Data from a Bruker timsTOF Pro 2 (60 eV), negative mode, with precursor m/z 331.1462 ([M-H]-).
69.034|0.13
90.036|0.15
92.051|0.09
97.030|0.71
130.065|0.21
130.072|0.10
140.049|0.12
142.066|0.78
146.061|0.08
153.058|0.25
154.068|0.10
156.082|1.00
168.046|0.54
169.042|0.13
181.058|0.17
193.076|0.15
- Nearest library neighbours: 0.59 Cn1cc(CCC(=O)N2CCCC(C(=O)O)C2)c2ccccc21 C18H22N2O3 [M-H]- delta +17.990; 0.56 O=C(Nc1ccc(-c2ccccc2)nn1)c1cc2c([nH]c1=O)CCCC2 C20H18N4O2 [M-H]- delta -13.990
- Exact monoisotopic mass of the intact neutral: 332.1536
- Which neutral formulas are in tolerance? C18H21FN2O3 (-0.4 ppm), C16H20F4N2O (+6.9 ppm), C9H26FN6O2PS (-7.5 ppm); 51 CHNOPSFCl formulas within 10 ppm
- What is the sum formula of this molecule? C18H21FN2O3
- Ion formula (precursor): C18H20FN2O3-
- Main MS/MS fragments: 168.046 C8H7FNO2-, 153.058 C11H7N-, 130.065 C9H8N-, 97.030 C5H5O2-, 90.036 C3H5FNO-
- Structure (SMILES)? Cn1cc(CCC(=O)N2CCC(C(F)C(=O)O)C2)c2ccccc21
- Give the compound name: 2-fluoro-2-{1-[3-(1-methyl-1H-indol-3-yl)propanoyl]pyrrolidin-3-yl}acetic acid
